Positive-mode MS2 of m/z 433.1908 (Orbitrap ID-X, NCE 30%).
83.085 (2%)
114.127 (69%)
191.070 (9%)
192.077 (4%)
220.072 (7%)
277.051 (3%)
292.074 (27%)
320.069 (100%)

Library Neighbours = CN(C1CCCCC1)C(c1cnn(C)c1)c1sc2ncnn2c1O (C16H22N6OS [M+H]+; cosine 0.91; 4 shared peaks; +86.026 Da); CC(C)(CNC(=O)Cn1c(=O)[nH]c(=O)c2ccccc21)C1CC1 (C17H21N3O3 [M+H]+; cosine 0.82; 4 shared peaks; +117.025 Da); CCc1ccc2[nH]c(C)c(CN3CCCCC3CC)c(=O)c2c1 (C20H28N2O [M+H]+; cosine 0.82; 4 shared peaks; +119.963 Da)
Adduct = [M+H]+
Candidate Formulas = C21H28N4O4S (+0.9 ppm), C18H32ClF3N2O2S (+2.3 ppm), C11H29FN10O3S2 (-3.3 ppm); 88 CHNOPSFCl formulas within 5 ppm
Formula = C21H28N4O4S
Name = 5-[[cyclohexyl(methyl)amino](2,3,4-trimethoxyphenyl)methyl][1,3]thiazolo[3,2-b][1,2,4]triazol-6-ol
Smiles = COc1ccc(C(c2sc3ncnn3c2O)N(C)C2CCCCC2)c(OC)c1OC
